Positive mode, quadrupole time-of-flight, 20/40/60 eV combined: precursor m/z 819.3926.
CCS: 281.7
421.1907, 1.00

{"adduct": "[2M+Na]+", "formula": "C23H27FN2O3"}
